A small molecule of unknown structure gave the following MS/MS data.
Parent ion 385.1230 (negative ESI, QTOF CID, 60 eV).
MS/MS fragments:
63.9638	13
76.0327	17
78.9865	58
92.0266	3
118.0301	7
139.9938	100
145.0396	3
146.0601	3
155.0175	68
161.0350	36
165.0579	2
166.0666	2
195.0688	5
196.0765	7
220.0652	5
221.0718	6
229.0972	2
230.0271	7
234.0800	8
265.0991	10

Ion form [M-H]-; neutral M computed as 385.1230 + 1.0073 = 386.1303.
We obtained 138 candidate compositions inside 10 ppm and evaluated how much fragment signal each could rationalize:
C11H24FN6O4PS +0.4 ppm, 98%
C20H22N2O4S +0.6 ppm, 100%
C17H23FN2O5S -2.3 ppm, 98%
Fragment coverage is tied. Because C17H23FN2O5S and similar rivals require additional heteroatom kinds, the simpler C20H22N2O4S is chosen (+0.6 ppm; RDBE 11).
Top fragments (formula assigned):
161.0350 C8H5N2O2-, loss of C12H16O2S
155.0175 C7H7O2S-, loss of C13H14N2O2
139.9938 C6H4O2S-, loss of C14H17N2O2
78.9865 CH3O2S-, loss of C19H18N2O2
76.0327 C6H4-, loss of C14H17N2O4S
Q: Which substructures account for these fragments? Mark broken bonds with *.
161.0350 *NC(=O)c1ccccc1NC(*)=O
155.0175 *c1ccc(S(C)(=O)=O)cc1
139.9938 *c1ccc(S(*)(=O)=O)cc1
78.9865 *S(C)(=O)=O
The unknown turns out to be N-[2-(cyclopentylcarbamoyl)phenyl]-4-methanesulfonylbenzamide; its formula is C20H22N2O4S and its SMILES is CS(=O)(=O)c1ccc(C(=O)Nc2ccccc2C(=O)NC2CCCC2)cc1.
